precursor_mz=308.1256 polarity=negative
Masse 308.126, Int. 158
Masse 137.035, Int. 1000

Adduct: [M-H]-
Neutral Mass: 309.1325
Formula: C14H19N3O5
Smiles: O=C(CCN1CC(O)CC1CO)Nc1ccccc1[N+](=O)[O-]
Instrument: Orbitrap ID-X
Collision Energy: 20% (normalized)
